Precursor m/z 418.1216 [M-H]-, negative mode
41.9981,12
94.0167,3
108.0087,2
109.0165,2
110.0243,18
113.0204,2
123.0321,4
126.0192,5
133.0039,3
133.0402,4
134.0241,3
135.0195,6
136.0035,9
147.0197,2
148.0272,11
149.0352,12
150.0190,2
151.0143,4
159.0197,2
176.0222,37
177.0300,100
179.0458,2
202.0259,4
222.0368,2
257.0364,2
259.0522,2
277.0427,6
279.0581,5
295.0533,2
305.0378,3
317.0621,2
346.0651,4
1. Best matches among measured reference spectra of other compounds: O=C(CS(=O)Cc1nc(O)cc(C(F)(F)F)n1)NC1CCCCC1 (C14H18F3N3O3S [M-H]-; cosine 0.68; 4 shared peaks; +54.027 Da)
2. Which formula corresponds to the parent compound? C20H19F2N3O5
3. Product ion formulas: 277.0427 C13H7F2N2O3-, 177.0300 C8H5N2O3-, 176.0222 C8H4N2O3-, 149.0352 C7H5N2O2-, 148.0272 C7H4N2O2-, 136.0035 C6H2NO3-, 110.0243 C5H4NO2-, 41.9981 CNO-
4. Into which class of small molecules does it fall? Organoheterocyclic compounds > Pyridines and derivatives > Pyridinecarboxylic acids and derivatives
5. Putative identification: Dolutegravir
6. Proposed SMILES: CC1CCOC2Cn3cc(C(=O)NCc4ccc(F)cc4F)c(=O)c(O)c3C(=O)N12
7. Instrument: Orbitrap ID-X
8. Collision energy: NCE 60%
